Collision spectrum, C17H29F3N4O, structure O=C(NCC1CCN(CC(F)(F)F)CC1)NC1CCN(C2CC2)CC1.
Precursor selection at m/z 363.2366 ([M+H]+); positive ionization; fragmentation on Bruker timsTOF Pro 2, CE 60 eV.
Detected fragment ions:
80.051|0.06  82.066|0.11  84.082|0.07  96.082|0.19  112.038|0.11  122.097|0.15
124.113|1.00  125.072|0.07  126.053|0.27  138.053|0.06  167.119|0.29  180.100|0.62
CCS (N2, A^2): 187.7
